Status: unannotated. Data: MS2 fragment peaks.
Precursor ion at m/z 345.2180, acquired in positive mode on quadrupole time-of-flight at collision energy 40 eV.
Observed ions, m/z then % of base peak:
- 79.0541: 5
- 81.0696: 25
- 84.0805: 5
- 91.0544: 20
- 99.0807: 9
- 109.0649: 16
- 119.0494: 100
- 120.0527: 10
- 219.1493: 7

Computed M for [M+H]+: 345.2180 - 1.0073 = 344.2107
27 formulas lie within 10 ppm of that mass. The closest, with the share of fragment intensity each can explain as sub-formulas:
C20H28N2O3 +2.1 ppm, 100%
C14H29N6O2P +5.1 ppm, 100%
C13H25FN8O2 +6.6 ppm, 100%
Rather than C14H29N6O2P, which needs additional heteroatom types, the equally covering C20H28N2O3 is selected (+2.1 ppm, RDBE 8).
Which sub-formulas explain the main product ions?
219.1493 C13H19N2O+, loss of C7H10O2
119.0494 C8H7O+, loss of C12H22N2O2
109.0649 C7H9O+, loss of C13H20N2O2
99.0807 C6H11O+, loss of C14H18N2O2
91.0544 C7H7+, loss of C13H22N2O3
84.0805 C5H10N+, loss of C15H19NO3; tetrahydropyridinium (piperidine type)
81.0696 C6H9+, loss of C14H20N2O3
79.0541 C6H7+, loss of C14H22N2O3
We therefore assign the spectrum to Cc1ccccc1C(=O)NC1CCN(C(=O)C2(O)CCCCC2)CC1, a compound of formula C20H28N2O3.
